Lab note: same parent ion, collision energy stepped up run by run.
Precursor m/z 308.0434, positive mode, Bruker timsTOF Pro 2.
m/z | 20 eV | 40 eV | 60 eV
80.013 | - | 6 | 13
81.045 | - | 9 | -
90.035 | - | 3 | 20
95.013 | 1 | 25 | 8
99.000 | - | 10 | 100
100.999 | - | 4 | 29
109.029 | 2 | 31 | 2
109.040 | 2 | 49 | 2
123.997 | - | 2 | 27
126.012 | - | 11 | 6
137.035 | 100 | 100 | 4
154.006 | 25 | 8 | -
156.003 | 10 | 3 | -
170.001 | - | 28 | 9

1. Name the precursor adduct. [M+H]+
2. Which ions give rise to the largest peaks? 170.001 C7H5ClNO2+; 154.006 C7H5ClNO+; 137.035 C6H5N2O2+; 126.012 C6H5ClN+; 123.997 C6H3ClN+; 109.040 C5H5N2O+; 90.035 C6H4N+; 80.013 C4H2NO+
3. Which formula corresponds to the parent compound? C13H10ClN3O4
4. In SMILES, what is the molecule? Cn1nc(C(=O)Nc2cc(Cl)cc(C(=O)O)c2)ccc1=O
